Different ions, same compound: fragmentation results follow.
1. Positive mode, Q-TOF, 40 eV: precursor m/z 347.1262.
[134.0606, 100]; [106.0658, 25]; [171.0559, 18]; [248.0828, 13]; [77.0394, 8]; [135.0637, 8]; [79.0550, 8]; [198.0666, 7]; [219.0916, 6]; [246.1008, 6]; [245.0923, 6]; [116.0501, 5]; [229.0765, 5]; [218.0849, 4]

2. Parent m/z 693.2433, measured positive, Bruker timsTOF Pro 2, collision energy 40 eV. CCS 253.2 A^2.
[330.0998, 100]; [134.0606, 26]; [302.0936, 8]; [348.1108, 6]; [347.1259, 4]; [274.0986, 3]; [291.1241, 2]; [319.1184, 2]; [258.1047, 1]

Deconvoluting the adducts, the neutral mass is 346.1189 from 347.1262 as [M+H]+, 346.1180 from 693.2433 as [2M+H]+.
Q: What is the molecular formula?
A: C18H14N6O2
Q: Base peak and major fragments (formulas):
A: from the [M+H]+ precursor, 134.0606 C8H8NO+, 116.0501 C8H6N+, 106.0658 C7H8N+, 79.0550 C6H7+, 77.0394 C6H5+
Q: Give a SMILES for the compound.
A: c1c(Cn2nnc3c(cnn3-c3ccccc3)c2=O)cccc1C(N)=O
